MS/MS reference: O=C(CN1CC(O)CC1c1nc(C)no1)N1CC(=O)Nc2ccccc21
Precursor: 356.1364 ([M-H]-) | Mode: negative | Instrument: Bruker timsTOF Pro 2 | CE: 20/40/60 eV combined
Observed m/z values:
Peak m/z	RelativeIntensity
147.0564	999
356.1375	538
117.0455	398
272.1048	305
254.0944	236
145.0411	184
216.0782	136
129.0458	87
